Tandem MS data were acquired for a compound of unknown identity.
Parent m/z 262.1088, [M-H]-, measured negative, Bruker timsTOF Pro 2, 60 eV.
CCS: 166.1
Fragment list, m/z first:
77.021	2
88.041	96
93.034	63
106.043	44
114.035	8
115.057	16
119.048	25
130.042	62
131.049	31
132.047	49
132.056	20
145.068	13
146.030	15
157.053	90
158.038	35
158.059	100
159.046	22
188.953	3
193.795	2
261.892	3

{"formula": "C14H17NO4", "smiles": "COc1ccccc1C1CC1C(=O)NC(C)C(=O)O"}
